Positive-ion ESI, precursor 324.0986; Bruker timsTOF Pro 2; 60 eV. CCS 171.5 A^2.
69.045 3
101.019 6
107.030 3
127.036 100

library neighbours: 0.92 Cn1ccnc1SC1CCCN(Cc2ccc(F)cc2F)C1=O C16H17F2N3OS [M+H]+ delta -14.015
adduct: [M+H]+
formula: C15H15F2N3OS
fragments: 127.036 C7H5F2+, 69.045 C3H5N2+
groups: lactam; thioether; benzene ring; imidazole; aryl fluoride
smiles: O=C1C(Sc2ncc[nH]2)CCCN1Cc1ccc(F)cc1F
